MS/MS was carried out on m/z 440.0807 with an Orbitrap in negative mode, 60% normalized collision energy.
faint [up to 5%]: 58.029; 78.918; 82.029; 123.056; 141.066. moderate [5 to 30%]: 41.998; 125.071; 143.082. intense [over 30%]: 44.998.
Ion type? [M+HCOO]-. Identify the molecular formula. C17H22BrN3O3. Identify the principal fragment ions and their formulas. 143.082 C6H11N2O2-, 125.071 C6H9N2O-, 123.056 C6H7N2O-, 58.029 C2H4NO-, 41.998 CNO-. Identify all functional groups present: amide, alcohol, urea, benzene ring, pyrrolidine, aryl bromide. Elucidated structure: NC(=O)CC1CN(C(=O)NCC2(c3cccc(Br)c3)CC2)CC1O.
